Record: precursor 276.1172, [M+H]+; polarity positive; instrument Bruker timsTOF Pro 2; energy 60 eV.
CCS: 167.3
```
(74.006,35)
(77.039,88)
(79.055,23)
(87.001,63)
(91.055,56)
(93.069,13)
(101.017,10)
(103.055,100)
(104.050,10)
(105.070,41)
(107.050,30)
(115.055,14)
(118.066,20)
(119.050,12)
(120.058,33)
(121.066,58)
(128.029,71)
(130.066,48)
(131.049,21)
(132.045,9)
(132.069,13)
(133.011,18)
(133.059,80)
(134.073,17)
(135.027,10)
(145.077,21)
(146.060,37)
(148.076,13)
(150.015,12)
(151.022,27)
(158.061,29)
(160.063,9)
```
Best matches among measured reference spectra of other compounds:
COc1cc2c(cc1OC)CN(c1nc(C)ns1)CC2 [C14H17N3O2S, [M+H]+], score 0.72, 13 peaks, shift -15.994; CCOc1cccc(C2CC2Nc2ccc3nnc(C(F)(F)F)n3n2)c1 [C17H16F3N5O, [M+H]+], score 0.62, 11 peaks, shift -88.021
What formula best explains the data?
C14H17N3OS
Composition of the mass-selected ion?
C14H18N3OS+
Which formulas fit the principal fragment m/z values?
128.029 C4H6N3S+, 103.055 C8H7+, 77.039 C6H5+
Any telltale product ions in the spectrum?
107.050 = hydroxybenzyl, 91.055 = benzyl/tropylium, 77.039 = phenyl
Rings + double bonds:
8
Which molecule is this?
7-ethoxy-2-(3-methyl-1,2,4-thiadiazol-5-yl)-1,2,3,4-tetrahydroisoquinoline
Give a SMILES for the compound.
CCOc1ccc2c(c1)CN(c1nc(C)ns1)CC2
